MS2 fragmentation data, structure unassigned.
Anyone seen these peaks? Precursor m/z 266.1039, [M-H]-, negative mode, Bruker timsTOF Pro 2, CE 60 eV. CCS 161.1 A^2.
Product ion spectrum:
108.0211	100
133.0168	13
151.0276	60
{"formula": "C13H17NO5", "smiles": "COc1ccc(O)c(C(=O)NCC(C)(C)C(=O)O)c1"}
